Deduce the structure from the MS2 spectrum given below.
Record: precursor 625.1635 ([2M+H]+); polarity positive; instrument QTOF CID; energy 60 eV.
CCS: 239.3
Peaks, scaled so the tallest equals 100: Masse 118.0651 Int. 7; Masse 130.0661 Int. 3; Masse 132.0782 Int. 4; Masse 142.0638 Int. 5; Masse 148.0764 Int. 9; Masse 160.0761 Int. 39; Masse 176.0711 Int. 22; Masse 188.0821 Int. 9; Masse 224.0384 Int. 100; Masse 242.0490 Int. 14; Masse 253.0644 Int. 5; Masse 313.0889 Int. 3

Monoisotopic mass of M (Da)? 312.0780
m/z 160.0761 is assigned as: C10H10NO+
Suggest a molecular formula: C13H16N2O5S
What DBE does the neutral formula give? 7
What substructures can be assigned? carboxylic acid; lactam; sulfonamide; benzene ring
Structure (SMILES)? O=C(O)CCNS(=O)(=O)c1ccc2c(c1)CCCC(=O)N2
